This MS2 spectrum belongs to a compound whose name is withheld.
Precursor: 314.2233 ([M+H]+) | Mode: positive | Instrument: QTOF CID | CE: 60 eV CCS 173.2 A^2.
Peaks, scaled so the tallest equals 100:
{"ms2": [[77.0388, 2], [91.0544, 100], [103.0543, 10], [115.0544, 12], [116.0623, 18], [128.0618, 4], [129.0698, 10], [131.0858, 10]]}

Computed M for [M+H]+: 314.2233 - 1.0073 = 313.2160
Within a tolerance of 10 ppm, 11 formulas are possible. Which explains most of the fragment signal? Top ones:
C16H28FN3O2 -1.7 ppm, 75%
C19H27N3O +2.0 ppm, 100%
C17H32NO2P -3.3 ppm, 73%
C12H24FN9 +6.9 ppm, 87%
C16H31N3OS -8.8 ppm, 62%
The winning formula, C19H27N3O, shows a +2.0 ppm deviation and RDBE 8.
Candidate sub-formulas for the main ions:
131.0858 C10H11+, loss of C9H17N3O
129.0698 C10H9+, loss of C9H19N3O
128.0618 C10H8+, loss of C9H20N3O
116.0623 C9H8+, loss of C10H20N3O
115.0544 C9H7+, loss of C10H21N3O
103.0543 C8H7+, loss of C11H21N3O
91.0544 C7H7+, loss of C12H21N3O; benzyl/tropylium
Substructure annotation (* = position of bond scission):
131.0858 *C1(Cc2ccccc2)CC1
129.0698 *C1(Cc2ccccc2)CC1
91.0544 *Cc1ccccc1
We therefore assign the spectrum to O=C(N1CCN(C2CCNC2)CC1)C1(Cc2ccccc2)CC1, a compound of formula C19H27N3O.
